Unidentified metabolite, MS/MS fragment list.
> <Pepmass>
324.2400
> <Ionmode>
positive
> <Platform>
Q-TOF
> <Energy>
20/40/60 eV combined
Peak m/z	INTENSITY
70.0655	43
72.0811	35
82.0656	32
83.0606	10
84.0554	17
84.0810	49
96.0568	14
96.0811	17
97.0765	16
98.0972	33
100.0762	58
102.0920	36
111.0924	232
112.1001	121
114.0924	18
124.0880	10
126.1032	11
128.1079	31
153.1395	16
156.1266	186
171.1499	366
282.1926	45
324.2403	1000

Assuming [M+H]+, what neutral mass results? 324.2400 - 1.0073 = 323.2327 Da.
Candidates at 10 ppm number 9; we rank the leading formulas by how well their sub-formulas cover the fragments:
C16H29N5O2 +1.9 ppm, 100%
C14H28F3N5 +9.4 ppm, 92%
C11H27F2N9 -9.4 ppm, 89%
C14H34N3O3P -3.3 ppm, 73%
Discriminating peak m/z 128.1079: C16H29N5O2 explains as C7H14NO+; C14H28F3N5 has no candidate.
The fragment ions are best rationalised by C16H29N5O2 (delta +1.9 ppm, RDBE 5).
Fragment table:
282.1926 C13H24N5O2+, loss of propene (C3H6)
171.1499 C9H19N2O+, loss of C7H11N3O
112.1001 C6H12N2+, loss of C10H18N3O2
111.0924 C6H11N2+, loss of C10H19N3O2
100.0762 C5H10NO+, loss of C11H20N4O
84.0810 C5H10N+, loss of C11H20N4O2
70.0655 C4H8N+, loss of C12H22N4O2
Parts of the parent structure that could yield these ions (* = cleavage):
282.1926 *n1nccc1NC(=O)CN1CCN(CC(C)O)C(C)C1
171.1499 *CN1CCN(CC(C)O)C(C)C1
111.0924 *c1ccnn1C(C)C
Conclusion: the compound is CC(O)CN1CCN(CC(=O)Nc2ccnn2C(C)C)CC1C, formula C16H29N5O2.
